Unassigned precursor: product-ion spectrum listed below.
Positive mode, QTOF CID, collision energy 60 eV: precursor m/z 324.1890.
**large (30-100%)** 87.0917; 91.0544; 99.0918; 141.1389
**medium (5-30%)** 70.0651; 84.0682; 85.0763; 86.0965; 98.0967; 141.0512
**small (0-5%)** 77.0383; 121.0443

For [M+H]+ the neutral molecule weighs 324.1890 - 1.0073 = 323.1817.
The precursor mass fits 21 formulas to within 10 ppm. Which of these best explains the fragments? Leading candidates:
C12H21N9O2 -0.3 ppm, 94%
C17H23F2N3O +2.5 ppm, 99%
C20H22FN3 +6.0 ppm, 94%
C10H20F3N9 +7.3 ppm, 99%
Fragments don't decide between C17H23F2N3O and C10H20F3N9 here. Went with C17H23F2N3O (+2.5 ppm, RDBE 7).
Subformula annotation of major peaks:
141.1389 C8H17N2+, loss of C9H7F2NO
99.0918 C5H11N2+, loss of C12H13F2NO
91.0544 C7H7+, loss of C10H17F2N3O; benzyl/tropylium
87.0917 C4H11N2+, loss of C13H13F2NO
70.0651 C4H8N+, loss of C13H16F2N2O
Annotation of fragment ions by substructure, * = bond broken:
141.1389 *N1CCN(C2CCC2)CC1
91.0544 *C(*)c1ccccc1
87.0917 *N1CCN(*)CC1
70.0651 *N(*)C1CCC1
Which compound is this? 4-cyclobutyl-N-(2,2-difluoro-1-phenylethyl)piperazine-1-carboxamide, C17H23F2N3O, SMILES O=C(NC(c1ccccc1)C(F)F)N1CCN(C2CCC2)CC1.
